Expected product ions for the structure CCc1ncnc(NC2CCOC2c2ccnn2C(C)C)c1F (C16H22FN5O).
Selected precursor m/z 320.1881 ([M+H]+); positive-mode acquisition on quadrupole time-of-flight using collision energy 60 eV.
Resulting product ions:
m/z 127.0557 (I 1.00) | m/z 142.0783 (I 0.67) | m/z 81.0455 (I 0.60) | m/z 95.0253 (I 0.46) | m/z 92.0504 (I 0.44) | m/z 119.0610 (I 0.43) | m/z 126.0596 (I 0.30) | m/z 109.0770 (I 0.29)
Collision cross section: 176.3
